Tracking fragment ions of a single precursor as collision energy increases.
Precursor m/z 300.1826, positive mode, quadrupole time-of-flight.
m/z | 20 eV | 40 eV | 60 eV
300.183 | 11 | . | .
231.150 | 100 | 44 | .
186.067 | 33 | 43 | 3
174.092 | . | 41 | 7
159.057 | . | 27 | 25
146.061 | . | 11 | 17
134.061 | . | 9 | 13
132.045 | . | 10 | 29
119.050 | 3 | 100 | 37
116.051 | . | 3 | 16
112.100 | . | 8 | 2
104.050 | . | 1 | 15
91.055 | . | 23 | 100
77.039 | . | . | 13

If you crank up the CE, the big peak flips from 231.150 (C14H19N2O+) to 91.055 (C7H7+).
- The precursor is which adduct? [M+H]+
- Annotate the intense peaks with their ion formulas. 231.150 C14H19N2O+, 186.067 C10H8N3O+, 174.092 C11H12NO+, 146.061 C9H8NO+, 134.061 C8H8NO+, 132.045 C8H6NO+, 119.050 C8H7O+, 116.051 C8H6N+
- Elemental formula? C16H21N5O
- Can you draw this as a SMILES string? CC1CN(C(=O)c2ccccc2Cn2cncn2)CC(C)N1
